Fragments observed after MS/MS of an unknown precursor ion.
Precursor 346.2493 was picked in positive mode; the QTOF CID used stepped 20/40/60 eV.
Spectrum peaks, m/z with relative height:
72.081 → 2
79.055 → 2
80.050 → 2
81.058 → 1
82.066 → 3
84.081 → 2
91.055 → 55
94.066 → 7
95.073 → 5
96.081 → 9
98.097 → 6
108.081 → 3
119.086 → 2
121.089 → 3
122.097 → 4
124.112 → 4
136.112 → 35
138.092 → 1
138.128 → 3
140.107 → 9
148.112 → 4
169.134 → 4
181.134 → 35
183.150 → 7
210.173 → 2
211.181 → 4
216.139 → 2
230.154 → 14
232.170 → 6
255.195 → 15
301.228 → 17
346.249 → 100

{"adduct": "[M+H]+", "formula": "C20H31N3O2", "smiles": "c1ccc(CN2CC(C)OC3(CCN(C(CC)C(N)=O)CC3)C2)cc1"}
